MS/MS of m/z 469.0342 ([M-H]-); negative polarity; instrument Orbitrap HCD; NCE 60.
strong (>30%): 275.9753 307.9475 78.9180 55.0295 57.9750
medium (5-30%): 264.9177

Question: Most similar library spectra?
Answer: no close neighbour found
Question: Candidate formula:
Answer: C21H19BrN4O2S
Question: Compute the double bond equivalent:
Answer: 14
Question: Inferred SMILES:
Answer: CC(NC(=O)CSc1nnc(-c2cc3cc(Br)ccc3o2)n1C)c1ccccc1
